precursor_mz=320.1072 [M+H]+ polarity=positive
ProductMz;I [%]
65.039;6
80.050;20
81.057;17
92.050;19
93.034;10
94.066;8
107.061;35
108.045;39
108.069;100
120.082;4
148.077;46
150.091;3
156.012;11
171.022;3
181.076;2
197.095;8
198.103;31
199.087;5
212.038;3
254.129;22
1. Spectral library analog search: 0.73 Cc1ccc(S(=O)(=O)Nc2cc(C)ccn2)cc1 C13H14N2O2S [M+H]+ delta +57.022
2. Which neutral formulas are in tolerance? C15H15ClFN5 (-0.2 ppm), C15H17N3O3S (+2.7 ppm), C20H14FNO2 (-2.9 ppm), C7H13F4N7O3 (-5.3 ppm); 60 CHNOPSFCl formulas within 10 ppm
3. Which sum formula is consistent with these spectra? C15H17N3O3S
4. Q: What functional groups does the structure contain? amide; sulfonamide; benzene ring; pyridine
5. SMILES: CCC(=O)Nc1ccc(S(=O)(=O)Nc2ccc(C)cn2)cc1
6. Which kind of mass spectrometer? Bruker timsTOF Pro 2
7. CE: 40 eV
8. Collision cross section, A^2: 179.9
